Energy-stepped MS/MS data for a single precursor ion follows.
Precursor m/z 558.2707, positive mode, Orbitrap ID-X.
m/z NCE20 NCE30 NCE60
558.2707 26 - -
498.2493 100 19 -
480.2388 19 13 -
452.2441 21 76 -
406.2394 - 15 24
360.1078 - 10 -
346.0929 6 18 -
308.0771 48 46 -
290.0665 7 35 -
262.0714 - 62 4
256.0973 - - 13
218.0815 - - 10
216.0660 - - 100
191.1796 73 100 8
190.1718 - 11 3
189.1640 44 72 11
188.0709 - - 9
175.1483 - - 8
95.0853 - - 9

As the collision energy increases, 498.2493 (C28H36NO7+) gives way to 216.0660 (C12H10NO3+) as the dominant ion.
adduct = [M+H]+
fragments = 498.2493 C28H36NO7+, 480.2388 C28H34NO6+, 452.2441 C27H34NO5+, 406.2394 C26H32NO3+, 360.1078 C18H18NO7+, 346.0929 C17H16NO7+, 308.0771 C14H14NO7+, 290.0665 C14H12NO6+
formula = C30H39NO9
class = Organic acids and derivatives > Carboxylic acids and derivatives > Amino acids, peptides, and analogues
smiles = CC(=O)OC1CCC2(C)C(CCC(C)C23Cc2c(O)cc4c(c2O3)CN(C(CCC(=O)O)C(=O)O)C4=O)C1(C)C
